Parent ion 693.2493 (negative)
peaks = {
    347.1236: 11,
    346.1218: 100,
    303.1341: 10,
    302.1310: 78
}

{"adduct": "[2M-H]-", "formula": "C17H18FN3O4", "fragments": "302.1310 C16H17FN3O2-", "smiles": "COc1ccc(C(NC(=O)c2n[nH]c3c2CCCC3)C(=O)O)cc1F", "instrument": "Bruker timsTOF Pro 2", "collision_energy": "20 eV", "ccs": "260.0"}
